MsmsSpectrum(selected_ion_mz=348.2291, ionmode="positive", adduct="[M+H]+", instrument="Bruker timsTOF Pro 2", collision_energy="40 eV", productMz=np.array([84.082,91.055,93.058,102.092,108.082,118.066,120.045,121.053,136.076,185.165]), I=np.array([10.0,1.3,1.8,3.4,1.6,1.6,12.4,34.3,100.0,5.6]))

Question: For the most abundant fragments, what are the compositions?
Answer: 185.165 C10H21N2O+; 136.076 C8H10NO+; 121.053 C7H7NO+; 120.045 C7H6NO+; 102.092 C5H12NO+; 84.082 C5H10N+
Question: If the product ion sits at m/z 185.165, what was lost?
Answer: C9H9NO2
Question: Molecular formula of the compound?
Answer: C19H29N3O3
Question: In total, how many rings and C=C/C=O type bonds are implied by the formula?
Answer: 7
Question: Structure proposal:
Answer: C1(C)CN(C2CCN(C(=O)CNc3ccccc3OC)CC2)CCO1
Question: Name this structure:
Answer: 2-[(2-methoxyphenyl)amino]-1-[4-(2-methylmorpholin-4-yl)piperidin-1-yl]ethan-1-one
